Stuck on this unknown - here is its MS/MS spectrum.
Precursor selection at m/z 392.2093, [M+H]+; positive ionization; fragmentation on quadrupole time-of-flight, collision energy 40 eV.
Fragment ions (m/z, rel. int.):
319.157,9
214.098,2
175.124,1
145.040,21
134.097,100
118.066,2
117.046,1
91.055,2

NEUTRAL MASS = 391.2008
FORMULA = C22H25N5O2
SMILES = CN(C)C(C(=O)N1CCN(C(=O)c2ccc3[nH]cnc3c2)CC1)c1ccccc1
